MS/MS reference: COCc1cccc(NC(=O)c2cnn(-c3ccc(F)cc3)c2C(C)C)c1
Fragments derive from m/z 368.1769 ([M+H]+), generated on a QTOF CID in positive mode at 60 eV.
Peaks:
77.040 26
95.030 24 C6H4F+
104.050 31
122.041 35
132.045 100
213.046 29 C12H6FN2O+
215.062 46 C12H8FN2O+
231.094 28 C13H12FN2O+
